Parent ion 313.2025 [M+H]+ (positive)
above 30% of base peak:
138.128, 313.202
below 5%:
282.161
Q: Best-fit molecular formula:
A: C18H24N4O
Q: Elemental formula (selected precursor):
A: C18H25N4O+
Q: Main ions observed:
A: 138.128 C9H16N+
Q: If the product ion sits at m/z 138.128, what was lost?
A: C9H9N3O
Q: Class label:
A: Indazoles
Q: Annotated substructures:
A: amide; tertiary amine; benzene ring; piperidine; pyrazole
Q: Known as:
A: granisetron
Q: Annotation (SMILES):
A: CN1C2CCCC1CC(NC(=O)c1nn(C)c3ccccc13)C2
Q: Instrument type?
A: Orbitrap ID-X
Q: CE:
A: NCE 20
